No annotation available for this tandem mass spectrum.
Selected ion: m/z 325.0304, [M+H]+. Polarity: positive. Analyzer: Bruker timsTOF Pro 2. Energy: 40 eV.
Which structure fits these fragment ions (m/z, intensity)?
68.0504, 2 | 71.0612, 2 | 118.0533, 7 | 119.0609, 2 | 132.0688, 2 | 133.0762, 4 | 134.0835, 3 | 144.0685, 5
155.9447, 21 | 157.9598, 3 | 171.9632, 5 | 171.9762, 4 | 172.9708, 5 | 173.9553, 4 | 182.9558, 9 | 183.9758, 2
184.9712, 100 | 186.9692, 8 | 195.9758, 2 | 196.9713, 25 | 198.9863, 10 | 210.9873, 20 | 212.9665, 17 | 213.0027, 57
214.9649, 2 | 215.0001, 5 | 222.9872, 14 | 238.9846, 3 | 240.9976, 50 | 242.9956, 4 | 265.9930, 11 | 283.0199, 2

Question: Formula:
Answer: C12H13BrN4O2
Question: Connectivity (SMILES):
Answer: Cc1nc(C2CN(c3ccc(Br)cn3)CCO2)no1
